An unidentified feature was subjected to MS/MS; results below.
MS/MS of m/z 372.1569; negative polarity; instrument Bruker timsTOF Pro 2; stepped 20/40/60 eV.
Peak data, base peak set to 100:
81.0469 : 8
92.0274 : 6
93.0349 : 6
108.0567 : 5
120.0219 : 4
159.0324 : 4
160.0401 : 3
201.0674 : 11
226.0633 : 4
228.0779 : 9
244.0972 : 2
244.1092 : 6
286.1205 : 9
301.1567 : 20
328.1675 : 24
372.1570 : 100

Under [M-H]-, neutral M equals 372.1569 + 1.0073 = 373.1642 Da.
Exam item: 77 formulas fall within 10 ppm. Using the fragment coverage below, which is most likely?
C12H23N9O3S -0.8 ppm, 91%
C19H23N3O5 +1.1 ppm, 100%
C17H28NO6P -3.3 ppm, 100%
C13H24N7O4P +3.9 ppm, 97%
C17H20FN7O2 -5.6 ppm, 100%
Parsimony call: C19H23N3O5 (+1.1 ppm, RDBE 10) beats C17H28NO6P, which covers the fragments equally but needs more heteroatom kinds.
Explaining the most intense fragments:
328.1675 C18H22N3O3-, loss of carbon dioxide (CO2)
286.1205 C15H16N3O3-, loss of C4H6O2
244.1092 C13H14N3O2-, loss of C6H8O3
228.0779 C12H10N3O2-, loss of C7H12O3
108.0567 C5H6N3-, loss of C14H16O5
93.0349 C6H5O-, loss of C13H17N3O4
92.0274 C4H2N3-, loss of C15H20O5
Fragment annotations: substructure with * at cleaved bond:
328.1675 *C(C)(C)n1cc(NC(=O)c2ccc(OC3CCOCC3)cc2)cn1
286.1205 *n1cc(NC(=O)c2ccc(OC3CCOCC3)cc2)cn1
244.1092 *Oc1ccc(C(=O)Nc2cnn(C(*)(C)C)c2)cc1
93.0349 *Oc1ccc(*)cc1
Compound: CC(C)(C(=O)O)n1cc(NC(=O)c2ccc(OC3CCOCC3)cc2)cn1; Formula: C19H23N3O5
